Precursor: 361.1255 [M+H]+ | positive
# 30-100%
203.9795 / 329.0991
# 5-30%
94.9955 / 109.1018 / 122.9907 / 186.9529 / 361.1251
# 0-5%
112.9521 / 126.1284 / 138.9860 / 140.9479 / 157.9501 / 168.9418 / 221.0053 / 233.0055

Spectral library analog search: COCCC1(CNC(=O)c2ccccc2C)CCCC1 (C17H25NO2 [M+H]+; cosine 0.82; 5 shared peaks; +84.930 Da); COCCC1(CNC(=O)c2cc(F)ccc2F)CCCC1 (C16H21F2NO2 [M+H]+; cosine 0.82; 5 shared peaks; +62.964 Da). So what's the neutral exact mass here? 360.1177. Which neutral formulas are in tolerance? C15H24N2O4S2 (+1.3 ppm), C14H26ClFO5S (+2.4 ppm), C12H22F2N2O6S (+4.3 ppm), C12H20N6O5S (-9.3 ppm); 105 CHNOPSFCl formulas within 10 ppm. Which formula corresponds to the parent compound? C15H24N2O4S2. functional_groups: amide, methoxy, sulfonamide, pyrrolidine, thiophene. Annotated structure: CCCC1(COC)CCCN1C(=O)c1sc(S(N)(=O)=O)cc1C. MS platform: Bruker timsTOF Pro 2. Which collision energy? 20/40/60 eV combined. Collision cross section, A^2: 183.6.
